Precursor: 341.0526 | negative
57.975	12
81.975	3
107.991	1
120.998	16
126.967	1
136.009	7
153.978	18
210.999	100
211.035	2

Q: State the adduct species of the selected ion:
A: [M-H]-
Q: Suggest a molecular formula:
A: C16H14N4OS2
Q: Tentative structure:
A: [nH]1c(CSc2nc3sc(C)cc3c(=O)n2C)nc2ccccc12
Q: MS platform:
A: Orbitrap ID-X
Q: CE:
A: NCE 60
